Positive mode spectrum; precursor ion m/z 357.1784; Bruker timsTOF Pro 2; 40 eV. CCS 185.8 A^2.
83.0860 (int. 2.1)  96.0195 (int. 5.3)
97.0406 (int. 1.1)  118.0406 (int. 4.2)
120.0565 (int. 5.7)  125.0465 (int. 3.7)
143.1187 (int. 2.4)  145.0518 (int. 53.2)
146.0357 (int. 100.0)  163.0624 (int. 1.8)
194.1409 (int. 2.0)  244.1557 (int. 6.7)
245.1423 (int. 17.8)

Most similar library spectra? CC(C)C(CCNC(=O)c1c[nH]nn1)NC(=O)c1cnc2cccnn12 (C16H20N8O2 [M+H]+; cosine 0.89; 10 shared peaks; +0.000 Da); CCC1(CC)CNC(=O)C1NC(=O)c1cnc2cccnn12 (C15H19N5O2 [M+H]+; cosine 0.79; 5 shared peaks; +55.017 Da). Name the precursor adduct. [M+H]+. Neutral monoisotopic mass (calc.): 356.1709. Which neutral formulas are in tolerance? C16H20N8O2 (+0.6 ppm), C14H33N2O2PS2 (-2.8 ppm), C15H24F4N2O3 (-3.3 ppm), C15H24N4O6 (+4.3 ppm), C14H27F2N2O4P (+9.8 ppm); 56 CHNOPSFCl formulas within 10 ppm. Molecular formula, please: C16H20N8O2. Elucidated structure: CC(C)(C)C(CNC(=O)c1c[nH]nn1)NC(=O)c1cnc2cccnn12. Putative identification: N-{3,3-dimethyl-1-[(1H-1,2,3-triazol-4-yl)formamido]butan-2-yl}imidazo[1,2-b]pyridazine-3-carboxamide.
